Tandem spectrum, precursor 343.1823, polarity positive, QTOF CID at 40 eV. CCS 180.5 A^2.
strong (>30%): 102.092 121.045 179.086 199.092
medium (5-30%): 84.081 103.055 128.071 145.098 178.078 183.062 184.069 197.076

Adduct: [M+H]+
Neutral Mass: 342.1744
Fragments: 199.092 C14H12F+; 128.071 C6H10NO2+; 121.045 C8H6F+; 102.092 C5H12NO+; 84.081 C5H10N+
Formula: C20H23FN2O2
Groups: alcohol; urea; benzene ring; pyrrolidine; aryl fluoride
Smiles: O=C(NC(Cc1ccccc1)c1ccccc1F)N1CCC(CO)C1
